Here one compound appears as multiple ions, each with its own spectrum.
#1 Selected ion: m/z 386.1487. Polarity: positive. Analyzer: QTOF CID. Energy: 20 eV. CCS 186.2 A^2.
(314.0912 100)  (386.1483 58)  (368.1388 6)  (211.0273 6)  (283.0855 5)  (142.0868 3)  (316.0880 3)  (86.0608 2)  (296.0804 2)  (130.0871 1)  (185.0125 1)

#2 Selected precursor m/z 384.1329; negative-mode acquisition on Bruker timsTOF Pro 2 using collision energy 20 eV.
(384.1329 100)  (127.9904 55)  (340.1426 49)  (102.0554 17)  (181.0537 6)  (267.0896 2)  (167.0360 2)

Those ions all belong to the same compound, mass 385.1414 from 386.1487 as [M+H]+, 385.1402 from 384.1329 as [M-H]-.
1. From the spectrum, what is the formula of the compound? C17H24ClN3O5
2. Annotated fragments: from the [M-H]- precursor, 340.1426 C16H23ClN3O3-; 181.0537 C9H10ClN2-; 127.9904 C5H3ClNO-; 102.0554 C4H8NO2-
3. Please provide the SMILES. CN(C)C(=O)COCC1CN(c2ncc(C(=O)O)cc2Cl)CC(C)(C)O1
